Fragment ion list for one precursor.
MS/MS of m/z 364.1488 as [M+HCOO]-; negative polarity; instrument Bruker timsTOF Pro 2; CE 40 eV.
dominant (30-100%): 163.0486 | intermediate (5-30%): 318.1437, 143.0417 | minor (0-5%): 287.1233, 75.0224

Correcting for [M+HCOO]-, the parent compound comes out at 364.1488 - 44.9982 = 319.1506 Da.
Candidates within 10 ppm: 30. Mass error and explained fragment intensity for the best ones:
C12H17N9O2 +0.2 ppm, 100%
C14H20F3N3O2 -0.5 ppm, 100%
C11H21N5O6 +4.4 ppm, 100%
While C14H20F3N3O2 and C12H17N9O2 explain an equal share of the peaks, the assignment goes to C14H20F3N3O2 (-0.5 ppm, RDBE 5).
The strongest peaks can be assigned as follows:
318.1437 C14H19F3N3O2-, loss of formic acid from the adduct (CH2O2)
163.0486 C6H6F3N2-, loss of C9H15NO4
143.0417 C6H5F2N2-, loss of C9H16FNO4
The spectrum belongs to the C14H20F3N3O2 compound COC1(C(C)NC(=O)c2cn(CC(F)(F)F)nc2C)CCC1.
